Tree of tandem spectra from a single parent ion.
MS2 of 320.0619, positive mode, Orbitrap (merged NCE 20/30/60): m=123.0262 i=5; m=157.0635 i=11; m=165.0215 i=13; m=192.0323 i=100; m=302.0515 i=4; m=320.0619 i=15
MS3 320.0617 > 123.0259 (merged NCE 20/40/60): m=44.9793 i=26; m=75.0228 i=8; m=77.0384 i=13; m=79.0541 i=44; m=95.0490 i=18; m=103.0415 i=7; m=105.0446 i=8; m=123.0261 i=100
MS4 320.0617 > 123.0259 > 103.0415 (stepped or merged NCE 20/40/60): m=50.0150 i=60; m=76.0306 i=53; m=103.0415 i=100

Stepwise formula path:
C15H15ClN3OS+ -(C8H8ClN3O)-> C7H7S+
1. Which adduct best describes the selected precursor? [M+H]+
2. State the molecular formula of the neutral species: C15H14ClN3OS
3. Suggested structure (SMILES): OC(CCNc1ncnc2ccc(Cl)cc12)c1ccsc1
